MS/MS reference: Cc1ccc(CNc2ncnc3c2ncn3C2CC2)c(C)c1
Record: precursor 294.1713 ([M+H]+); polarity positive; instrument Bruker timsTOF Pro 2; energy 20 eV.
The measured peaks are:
119.086 62 C9H11+
176.094 16 C8H10N5+
188.094 33 C9H10N5+
294.172 100 C17H20N5+
Collision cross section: 169.8
